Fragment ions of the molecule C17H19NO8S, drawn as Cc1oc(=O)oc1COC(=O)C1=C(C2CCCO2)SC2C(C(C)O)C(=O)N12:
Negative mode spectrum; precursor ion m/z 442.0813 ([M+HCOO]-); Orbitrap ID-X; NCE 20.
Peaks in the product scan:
44.9977	73	CHO2-
85.0289	8	C4H5O2-
141.0247	12	C6H7NOS-
152.0168	13	C7H6NOS-
180.0658	20
196.0429	100	C9H10NO2S-
196.0776	4
222.0220	24	C10H8NO3S-
222.0587	10	C11H12NO2S-
240.0327	20	C10H10NO4S-
240.0687	13	C11H14NO3S-
266.0482	21	C12H12NO4S-
282.0068	10	C11H8NO6S-
326.0332	5	C13H12NO7S-
352.0485	80	C15H14NO7S-
398.0905	5	C17H20NO8S-
